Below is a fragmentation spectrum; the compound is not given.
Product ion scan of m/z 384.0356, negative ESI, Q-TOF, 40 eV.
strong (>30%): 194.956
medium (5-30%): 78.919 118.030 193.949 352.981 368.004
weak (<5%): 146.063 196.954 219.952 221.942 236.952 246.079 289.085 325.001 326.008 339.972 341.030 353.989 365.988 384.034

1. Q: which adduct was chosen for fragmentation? [M-H]-
2. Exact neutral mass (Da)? 385.0426
3. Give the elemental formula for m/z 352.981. C16H8BrN3O2-
4. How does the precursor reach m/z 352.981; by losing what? C2H7
5. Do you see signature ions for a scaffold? 78.919 = bromide
6. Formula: C18H16BrN3O2
7. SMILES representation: COc1ccc(C2(NC(=O)c3c[nH]c4ncc(Br)cc34)CC2)cc1
